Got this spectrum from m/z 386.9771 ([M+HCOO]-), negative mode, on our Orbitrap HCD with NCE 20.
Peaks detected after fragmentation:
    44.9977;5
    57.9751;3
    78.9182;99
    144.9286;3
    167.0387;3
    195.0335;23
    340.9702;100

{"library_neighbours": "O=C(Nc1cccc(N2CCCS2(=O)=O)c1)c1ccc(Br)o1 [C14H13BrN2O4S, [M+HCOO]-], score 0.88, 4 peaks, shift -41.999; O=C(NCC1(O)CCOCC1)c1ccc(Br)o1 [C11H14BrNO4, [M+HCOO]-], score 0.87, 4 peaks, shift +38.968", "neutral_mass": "341.9786", "formula": "C11H11BrN4O2S", "precursor_ion": "C12H12BrN4O4S-", "fragments": "340.9702 C11H10BrN4O2S-; 78.9182 Br-", "smiles": "Brc1ccc(C(=O)NC2CN(c3nnc(C)s3)C2)o1"}
